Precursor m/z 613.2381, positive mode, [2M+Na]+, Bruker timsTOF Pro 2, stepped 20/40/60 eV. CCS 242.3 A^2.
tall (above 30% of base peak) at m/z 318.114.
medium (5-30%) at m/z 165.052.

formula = C15H21NO3S
fragments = 318.114 C15H21NNaO3S+, 165.052 C7H10NaO3+
groups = carboxylic acid; amide; pyrrolidine; thiophene
smiles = CC(C)(CC(=O)O)CC(=O)N1CCCC1c1ccsc1
